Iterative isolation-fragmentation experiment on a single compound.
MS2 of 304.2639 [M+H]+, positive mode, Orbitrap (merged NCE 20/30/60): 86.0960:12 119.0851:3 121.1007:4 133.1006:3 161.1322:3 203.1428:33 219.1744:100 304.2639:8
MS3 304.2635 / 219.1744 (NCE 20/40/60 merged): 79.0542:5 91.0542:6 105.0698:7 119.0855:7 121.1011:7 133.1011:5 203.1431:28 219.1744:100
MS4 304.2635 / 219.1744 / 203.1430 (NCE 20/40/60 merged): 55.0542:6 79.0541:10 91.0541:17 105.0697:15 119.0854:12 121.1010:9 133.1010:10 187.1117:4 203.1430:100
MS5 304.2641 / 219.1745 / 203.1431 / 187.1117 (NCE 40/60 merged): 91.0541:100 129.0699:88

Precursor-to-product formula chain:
C20H34NO+, minus C5H11N gives C15H23O+, minus CH4 gives C14H19O+, minus CH4 gives C13H15O+
Formula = C20H33NO
Smiles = CC(C)(C)c1cc(CN2CCCCC2)cc(C(C)(C)C)c1O
